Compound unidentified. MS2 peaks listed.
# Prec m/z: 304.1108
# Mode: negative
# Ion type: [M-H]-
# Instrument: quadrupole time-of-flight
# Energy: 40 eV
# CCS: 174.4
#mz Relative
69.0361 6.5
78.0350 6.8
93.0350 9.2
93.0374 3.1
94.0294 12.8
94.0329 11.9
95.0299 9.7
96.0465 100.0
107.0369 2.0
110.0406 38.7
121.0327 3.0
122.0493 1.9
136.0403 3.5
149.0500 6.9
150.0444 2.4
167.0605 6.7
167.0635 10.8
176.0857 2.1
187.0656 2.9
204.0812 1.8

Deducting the [M-H]- adduct from the precursor gives 304.1108 + 1.0073 = 305.1181 Da.
Formula: C15H16FN3O3, +1.7 ppm, RDBE 9 (one of 41 candidates at 10 ppm).
Going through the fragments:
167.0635 C8H8FN2O-, loss of C7H7NO2
110.0406 C6H5FN-, loss of C9H10N2O3
95.0299 C6H4F-, loss of C9H11N3O3
94.0294 C5H4NO-, loss of C10H11FN2O2
93.0350 C6H5O-, loss of C9H10FN3O2
78.0350 C5H4N-, loss of C10H11FN2O3
69.0361 C4H5O-, loss of C11H10FN3O2
Portions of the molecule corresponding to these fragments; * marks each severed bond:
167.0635 *NC(=O)CN(*)c1cccc(F)c1
110.0406 *N(*)c1cccc(F)c1
95.0299 *c1cccc(F)c1
94.0294 *N(*)Cc1ccco1
Identity: 1-{2-[(3-fluorophenyl)[(furan-2-yl)methyl]amino]acetyl}-3-methylurea, C15H16FN3O3, structure CNC(=O)NC(=O)CN(Cc1ccco1)c1cccc(F)c1.
